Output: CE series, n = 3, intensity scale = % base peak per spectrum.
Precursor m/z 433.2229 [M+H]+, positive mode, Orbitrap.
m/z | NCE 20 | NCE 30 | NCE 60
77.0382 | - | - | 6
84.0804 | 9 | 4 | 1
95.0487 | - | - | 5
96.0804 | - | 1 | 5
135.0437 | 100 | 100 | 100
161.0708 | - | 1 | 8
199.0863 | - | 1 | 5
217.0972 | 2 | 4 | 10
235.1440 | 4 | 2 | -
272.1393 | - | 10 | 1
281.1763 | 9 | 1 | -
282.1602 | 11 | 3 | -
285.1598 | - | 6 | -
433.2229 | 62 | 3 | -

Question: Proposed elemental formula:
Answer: C25H28N4O3
Question: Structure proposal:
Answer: COc1ccccc1C(=O)NC1CCN(C(=O)c2cc(-c3ccc(C)cc3C)n[nH]2)CC1
